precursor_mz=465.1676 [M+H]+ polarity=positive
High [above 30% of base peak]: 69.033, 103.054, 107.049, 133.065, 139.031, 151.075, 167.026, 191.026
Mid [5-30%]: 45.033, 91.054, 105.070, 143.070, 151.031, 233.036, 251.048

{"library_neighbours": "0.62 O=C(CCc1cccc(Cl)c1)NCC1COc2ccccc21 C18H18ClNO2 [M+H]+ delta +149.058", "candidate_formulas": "C24H29ClO7 (+0.3 ppm), C20H26Cl2N8O (-0.7 ppm), C16H32ClF2N4O3PS (+3.0 ppm); 144 CHNOPSFCl formulas within 5 ppm", "formula": "C24H29ClO7", "precursor_ion": "C24H30ClO7+", "fragments": "167.026 C9H8ClO+, 151.075 C9H11O2+, 139.031 C8H8Cl+, 133.065 C9H9O+, 107.049 C7H7O+", "class": "Benzenoids > Benzene and substituted derivatives", "smiles": "OCC1OC(c2ccc(Cl)c(Cc3ccc(OCCOC4CC4)cc3)c2)C(O)C(O)C1O", "name": "Bexagliflozin", "instrument": "Orbitrap ID-X", "collision_energy": "merged NCE 15/20/60"}
